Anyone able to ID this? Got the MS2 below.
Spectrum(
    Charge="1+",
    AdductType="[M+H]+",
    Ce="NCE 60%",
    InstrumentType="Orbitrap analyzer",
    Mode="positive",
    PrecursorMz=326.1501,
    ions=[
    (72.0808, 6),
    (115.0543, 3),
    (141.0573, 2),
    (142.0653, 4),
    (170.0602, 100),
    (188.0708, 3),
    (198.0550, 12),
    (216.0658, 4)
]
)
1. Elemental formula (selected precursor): C18H20N3O3+
2. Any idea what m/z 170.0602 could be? C11H8NO+
3. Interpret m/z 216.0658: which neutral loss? C6H10N2
4. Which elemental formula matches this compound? C18H19N3O3
5. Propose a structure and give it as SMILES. CC1CN(C(=O)c2cccc(Oc3ccccn3)c2)CC(=O)N1C
